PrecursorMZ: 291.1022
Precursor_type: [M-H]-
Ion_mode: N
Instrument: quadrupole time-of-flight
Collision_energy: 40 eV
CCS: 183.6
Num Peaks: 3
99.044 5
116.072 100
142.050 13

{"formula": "C11H20N2O5S", "precursor_ion": "C11H19N2O5S-", "fragments": "142.050 C6H8NO3-, 116.072 C5H10NO2-, 99.044 C5H7O2-", "smiles": "CC(C)C(NC(=O)N(C)C1CCS(=O)(=O)C1)C(=O)O", "name": "(2R)-2-{[(1,1-dioxo-1lambda6-thiolan-3-yl)(methyl)carbamoyl]amino}-3-methylbutanoic acid"}
